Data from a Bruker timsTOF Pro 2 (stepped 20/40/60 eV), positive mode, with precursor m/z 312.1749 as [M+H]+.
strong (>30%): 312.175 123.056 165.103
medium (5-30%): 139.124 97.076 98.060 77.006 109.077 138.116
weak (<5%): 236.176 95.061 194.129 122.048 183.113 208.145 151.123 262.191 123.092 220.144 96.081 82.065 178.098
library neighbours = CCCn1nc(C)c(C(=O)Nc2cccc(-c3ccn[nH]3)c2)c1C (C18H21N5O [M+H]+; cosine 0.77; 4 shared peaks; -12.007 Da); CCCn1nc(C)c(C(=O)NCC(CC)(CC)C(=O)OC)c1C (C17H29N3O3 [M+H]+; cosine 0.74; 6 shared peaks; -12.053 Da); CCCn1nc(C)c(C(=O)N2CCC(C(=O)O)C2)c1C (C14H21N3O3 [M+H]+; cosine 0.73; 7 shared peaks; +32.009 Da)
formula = C15H25N3O2S
smiles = CCCn1nc(C)c(C(=O)N2CCS(=O)C(C)(C)C2)c1C
